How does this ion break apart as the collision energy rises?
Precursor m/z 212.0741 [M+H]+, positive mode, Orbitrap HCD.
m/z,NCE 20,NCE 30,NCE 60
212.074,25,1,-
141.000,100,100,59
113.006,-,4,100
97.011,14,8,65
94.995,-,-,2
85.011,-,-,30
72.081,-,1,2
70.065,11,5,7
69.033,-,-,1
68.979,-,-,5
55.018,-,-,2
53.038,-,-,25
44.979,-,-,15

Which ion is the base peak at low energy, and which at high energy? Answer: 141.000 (C6H5O2S+) and 113.006 (C5H5OS+), respectively.
FORMULA: C10H13NO2S
SMILES: c1(CN2CCCC2)ccc(C(=O)O)s1
